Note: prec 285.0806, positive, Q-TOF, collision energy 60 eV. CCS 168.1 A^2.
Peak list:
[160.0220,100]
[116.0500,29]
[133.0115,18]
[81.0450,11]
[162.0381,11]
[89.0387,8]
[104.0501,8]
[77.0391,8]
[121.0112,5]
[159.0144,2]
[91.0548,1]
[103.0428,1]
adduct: [M+H]+
fragments: 162.0381 C9H8NS+, 160.0220 C9H6NS+, 81.0450 C4H5N2+, 77.0391 C6H5+
diagnostic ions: 77.0391 = phenyl
formula: C14H12N4OS
smiles: O=C(NCc1cc[nH]n1)c1cnc(-c2ccccc2)s1
